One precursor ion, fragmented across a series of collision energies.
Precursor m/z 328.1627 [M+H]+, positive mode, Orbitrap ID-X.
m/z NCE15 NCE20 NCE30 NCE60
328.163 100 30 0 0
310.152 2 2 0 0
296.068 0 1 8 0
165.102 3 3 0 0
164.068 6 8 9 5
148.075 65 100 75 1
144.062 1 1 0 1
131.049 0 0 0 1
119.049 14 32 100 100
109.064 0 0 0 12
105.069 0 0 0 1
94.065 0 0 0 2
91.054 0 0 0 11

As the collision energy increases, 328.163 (C16H21F3N3O+) gives way to 119.049 (C8H7O+) as the dominant ion.
Assign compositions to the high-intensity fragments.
148.075 C9H10NO+, 119.049 C8H7O+, 91.054 C7H7+
Which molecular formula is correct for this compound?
C16H20F3N3O
Inferred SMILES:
NCCc1ccc(C(=O)NCC23CNCC2(C(F)(F)F)C3)cc1
Identify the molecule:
rac-4-(2-aminoethyl)-N-{[(1R,5S)-5-(trifluoromethyl)-3-azabicyclo[3.1.0]hexan-1-yl]methyl}benzamide
